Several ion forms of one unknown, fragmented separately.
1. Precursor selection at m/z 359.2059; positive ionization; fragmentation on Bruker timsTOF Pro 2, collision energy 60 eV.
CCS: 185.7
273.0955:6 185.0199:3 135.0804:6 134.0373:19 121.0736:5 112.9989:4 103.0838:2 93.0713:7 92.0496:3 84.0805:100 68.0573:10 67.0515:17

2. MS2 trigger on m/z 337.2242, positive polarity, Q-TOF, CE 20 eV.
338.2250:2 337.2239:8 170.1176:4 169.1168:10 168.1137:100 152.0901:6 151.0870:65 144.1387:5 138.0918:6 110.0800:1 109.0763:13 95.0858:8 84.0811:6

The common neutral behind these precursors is 336.2167 from 359.2059 as [M+Na]+; 336.2169 from 337.2242 as [M+H]+.
Question: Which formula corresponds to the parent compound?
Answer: C17H28N4O3
Question: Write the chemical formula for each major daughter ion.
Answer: from the [M+H]+ precursor, 168.1137 C8H14N3O+, 151.0870 C8H11N2O+, 138.0918 C8H12NO+, 109.0763 C6H9N2+, 95.0858 C7H11+
Question: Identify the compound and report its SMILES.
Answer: COCCC1(CNC(=O)NC2(c3noc(C)n3)CCCC2)CCC1
